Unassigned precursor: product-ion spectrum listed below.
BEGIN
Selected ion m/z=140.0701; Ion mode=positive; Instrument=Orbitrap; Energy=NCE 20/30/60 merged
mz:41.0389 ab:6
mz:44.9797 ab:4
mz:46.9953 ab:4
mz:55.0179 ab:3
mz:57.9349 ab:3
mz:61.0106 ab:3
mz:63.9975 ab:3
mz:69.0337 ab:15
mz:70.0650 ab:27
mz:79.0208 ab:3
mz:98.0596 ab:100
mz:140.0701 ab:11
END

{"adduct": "[M+H-H2O]+", "neutral_mass": "157.0739", "precursor_ion": "C7H10NO2+", "fragments": "98.0596 C5H8NO+, 70.0650 C4H8N+, 69.0337 C4H5O+, 55.0179 C3H3O+, 41.0389 C3H5+", "diagnostic_ions": "70.0650 = pyrrolinium (proline/pyrrolidine immonium)", "formula": "C7H11NO3", "rdbe": "3", "groups": "carboxylic acid; lactam", "smiles": "O=C(O)CCN1CCCC1=O"}
